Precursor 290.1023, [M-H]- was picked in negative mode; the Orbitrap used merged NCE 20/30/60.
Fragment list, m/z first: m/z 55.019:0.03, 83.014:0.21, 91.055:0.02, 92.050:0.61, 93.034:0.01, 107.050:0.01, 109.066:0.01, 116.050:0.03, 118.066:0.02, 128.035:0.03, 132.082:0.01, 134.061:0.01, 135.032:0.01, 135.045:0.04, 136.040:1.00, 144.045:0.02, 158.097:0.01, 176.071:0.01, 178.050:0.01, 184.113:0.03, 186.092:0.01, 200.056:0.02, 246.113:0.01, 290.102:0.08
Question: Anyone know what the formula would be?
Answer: C15H17NO5
Question: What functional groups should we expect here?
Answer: carboxylic acid; lactone; alcohol; aniline nitrogen; benzene ring
Question: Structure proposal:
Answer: CC=CC(O)C1OC(=O)CC1Nc1ccc(C(=O)O)cc1
Question: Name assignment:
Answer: 4-[[(2R,3R)-2-[(E,1R)-1-hydroxybut-2-enyl]-5-oxooxolan-3-yl]amino]benzoic acid
